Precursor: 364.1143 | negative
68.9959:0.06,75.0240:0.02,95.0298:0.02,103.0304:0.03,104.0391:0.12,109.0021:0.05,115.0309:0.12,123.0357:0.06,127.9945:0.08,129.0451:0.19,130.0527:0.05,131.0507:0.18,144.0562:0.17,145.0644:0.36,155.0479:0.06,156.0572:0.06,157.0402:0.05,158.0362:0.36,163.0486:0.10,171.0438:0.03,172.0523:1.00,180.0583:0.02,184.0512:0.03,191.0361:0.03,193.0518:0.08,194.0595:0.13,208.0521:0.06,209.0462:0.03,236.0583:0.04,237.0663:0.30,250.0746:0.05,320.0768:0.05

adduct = [M-H]-
neutral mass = 365.1212
formula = C15H14F3N7O
precursor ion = C15H13F3N7O-
fragments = 163.0486 C6H6F3N2-, 144.0562 C8H6N3-, 68.9959 CF3-
rdbe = 11
groups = amide; benzene ring; pyrazole; trifluoromethyl
smiles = Cc1nn(CC(F)(F)F)cc1C(=O)Nc1cccc(-n2nnnc2C)c1
instrument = Bruker timsTOF Pro 2
collision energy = 60 eV
ccs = 186.5
